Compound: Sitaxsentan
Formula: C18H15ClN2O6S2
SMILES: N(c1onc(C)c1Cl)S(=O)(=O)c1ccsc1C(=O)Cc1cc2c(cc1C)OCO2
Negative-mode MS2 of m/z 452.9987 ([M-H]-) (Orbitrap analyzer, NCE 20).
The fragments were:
131.001:63 363.994:37 391.005:167 417.021:492 452.998:999
